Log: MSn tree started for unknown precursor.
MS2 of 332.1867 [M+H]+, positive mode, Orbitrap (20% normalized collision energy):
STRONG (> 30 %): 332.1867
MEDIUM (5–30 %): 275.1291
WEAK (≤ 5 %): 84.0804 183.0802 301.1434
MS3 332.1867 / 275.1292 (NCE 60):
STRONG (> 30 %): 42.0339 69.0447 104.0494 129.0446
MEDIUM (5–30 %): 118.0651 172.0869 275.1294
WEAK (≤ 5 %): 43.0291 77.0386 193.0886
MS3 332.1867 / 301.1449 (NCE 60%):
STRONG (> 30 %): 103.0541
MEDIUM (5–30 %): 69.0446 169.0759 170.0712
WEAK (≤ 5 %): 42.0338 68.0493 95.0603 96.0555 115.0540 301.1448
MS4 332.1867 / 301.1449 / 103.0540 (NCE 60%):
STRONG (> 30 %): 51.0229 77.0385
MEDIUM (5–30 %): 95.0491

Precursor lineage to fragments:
C20H22N5+, minus C3H7N gives C17H15N4+
C20H22N5+, minus CH5N gives C19H17N4+
Formula: C20H21N5
Smiles: CN1CCN(c2nnc(-c3ccccc3)c(-c3ccccc3)n2)CC1
